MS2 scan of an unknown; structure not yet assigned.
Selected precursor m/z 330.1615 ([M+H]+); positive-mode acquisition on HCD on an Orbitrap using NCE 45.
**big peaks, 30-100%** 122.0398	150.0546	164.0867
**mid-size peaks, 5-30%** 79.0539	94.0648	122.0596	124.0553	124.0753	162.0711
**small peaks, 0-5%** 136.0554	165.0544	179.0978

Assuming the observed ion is [M+H]+, M is 330.1615 - 1.0073 = 329.1542 Da.
Elemental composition C18H20FN3O2 (+0.8 ppm, RDBE 10), picked from 21 formulas within 5 ppm.
Given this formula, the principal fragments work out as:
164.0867 C10H11FN+, loss of C8H10N2O2
162.0711 C10H9FN+, loss of C8H12N2O2
150.0546 C8H8NO2+, loss of C10H13FN2
124.0553 C7H7FN+, loss of C11H14N2O2
122.0596 C7H8NO+, loss of C11H13FN2O
122.0398 C7H5FN+, loss of C11H16N2O2
79.0539 C6H7+, loss of C12H14FN3O2
These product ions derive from CCc1cc(C(=O)NC2CCN(c3ccccc3F)C2)cc(=O)[nH]1, molecular formula C18H20FN3O2.
